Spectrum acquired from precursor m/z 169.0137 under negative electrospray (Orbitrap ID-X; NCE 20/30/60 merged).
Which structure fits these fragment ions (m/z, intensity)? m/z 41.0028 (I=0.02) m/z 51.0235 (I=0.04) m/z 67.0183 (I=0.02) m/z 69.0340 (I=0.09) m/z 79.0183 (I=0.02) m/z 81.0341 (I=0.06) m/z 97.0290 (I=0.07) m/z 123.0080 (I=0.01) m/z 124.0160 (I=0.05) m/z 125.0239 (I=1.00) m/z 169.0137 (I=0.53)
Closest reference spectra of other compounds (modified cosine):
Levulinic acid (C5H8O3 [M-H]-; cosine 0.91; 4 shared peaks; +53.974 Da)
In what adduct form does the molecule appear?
[M-H]-
Formula:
C7H6O5
Fragment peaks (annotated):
125.0239 C6H5O3-; 124.0160 C6H4O3-; 97.0290 C5H5O2-; 81.0341 C5H5O-
What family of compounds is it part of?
Benzoic acids and derivatives
Structure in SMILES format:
O=C(O)c1cc(O)c(O)c(O)c1
Substance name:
Gallic acid
